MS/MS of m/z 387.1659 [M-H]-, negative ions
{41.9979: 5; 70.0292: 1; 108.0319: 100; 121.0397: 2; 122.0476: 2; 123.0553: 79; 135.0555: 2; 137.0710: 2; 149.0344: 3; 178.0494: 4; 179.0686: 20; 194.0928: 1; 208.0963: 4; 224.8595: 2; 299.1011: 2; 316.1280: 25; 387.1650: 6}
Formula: C19H24N4O5
Fragments: 316.1280 C16H18N3O4-, 123.0553 C6H7N2O-, 108.0319 C5H4N2O-, 41.9979 CNO-
Diagnostic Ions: 41.9979 = cyanate
Smiles: CCNC(=O)Nc1ccc(OCC(=O)NCc2cc(OC)cc(OC)c2)nc1
Name: N-[(3,5-DIMETHOXYPHENYL)METHYL]-2-({5-[(ETHYLCARBAMOYL)AMINO]PYRIDIN-2-YL}OXY)ACETAMIDE
Instrument: Orbitrap ID-X
Collision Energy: NCE 20/30/60 merged
